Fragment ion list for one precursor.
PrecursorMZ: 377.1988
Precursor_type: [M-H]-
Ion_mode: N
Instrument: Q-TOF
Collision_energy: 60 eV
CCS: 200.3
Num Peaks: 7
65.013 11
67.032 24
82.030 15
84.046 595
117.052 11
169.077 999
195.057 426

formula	C22H26N4O2
smiles	O=C(Nc1ccnc(-c2ccccc2)c1)N1CCCC(N2CCCC2=O)CC1
